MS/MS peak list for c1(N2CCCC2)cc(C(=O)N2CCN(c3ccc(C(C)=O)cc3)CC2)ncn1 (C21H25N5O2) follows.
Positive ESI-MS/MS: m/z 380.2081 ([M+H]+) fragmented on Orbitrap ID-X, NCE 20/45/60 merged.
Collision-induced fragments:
intense: 121.076	219.124 [C11H15N4O+]	380.207 [C21H26N5O2+] | moderate: 108.044	175.098 [C9H11N4+]	337.166 [C19H21N4O2+]	338.197 [C19H24N5O+]	362.197 [C21H24N5O+] | faint: 150.091 [C9H12NO+]	215.129 [C12H15N4+]	245.140 [C13H17N4O+]	320.187 [C19H22N5+]
